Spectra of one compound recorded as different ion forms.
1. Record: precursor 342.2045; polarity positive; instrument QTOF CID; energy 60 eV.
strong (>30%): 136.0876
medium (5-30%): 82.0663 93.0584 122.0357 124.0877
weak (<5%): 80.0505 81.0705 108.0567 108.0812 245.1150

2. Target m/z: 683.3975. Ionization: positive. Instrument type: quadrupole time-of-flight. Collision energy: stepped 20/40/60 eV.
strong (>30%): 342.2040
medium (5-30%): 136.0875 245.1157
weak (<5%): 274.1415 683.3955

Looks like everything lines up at 341.1972 from 342.2045 as [M+H]+, 341.1951 from 683.3975 as [2M+H]+ neutral.
- Formula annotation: C17H23N7O
- Major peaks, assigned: from the [2M+H]+ precursor, 342.2040 C17H24N7O+, 245.1157 C11H13N6O+, 136.0875 C7H10N3+
- Suggested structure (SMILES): N(C(=O)N1CCC=C(C)C1)c1cnn(Cc2nnc3n2CCCC3)c1
